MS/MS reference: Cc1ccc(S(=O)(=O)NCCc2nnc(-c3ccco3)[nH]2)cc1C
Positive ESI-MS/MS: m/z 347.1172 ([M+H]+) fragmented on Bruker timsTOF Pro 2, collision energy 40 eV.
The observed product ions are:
STRONG (> 30 %): 105.070
MEDIUM (5–30 %): 77.039; 79.055; 103.055; 134.072; 148.051; 149.059; 153.038; 162.067; 175.062; 176.070; 177.077
WEAK (≤ 5 %): 125.042; 133.077; 169.033; 281.140
Collision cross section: 182.3
